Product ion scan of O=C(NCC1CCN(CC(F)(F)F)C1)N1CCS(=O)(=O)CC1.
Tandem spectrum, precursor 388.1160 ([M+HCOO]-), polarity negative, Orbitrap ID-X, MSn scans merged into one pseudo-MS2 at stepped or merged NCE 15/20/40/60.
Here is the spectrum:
342.110;100 = C12H19F3N3O3S-|134.028;60 = C4H8NO2S-
63.962;44 = O2S-|44.998;24
64.970;6 = HO2S-|41.998;6 = CNO-
388.116;4|70.066;3 = C4H8N-
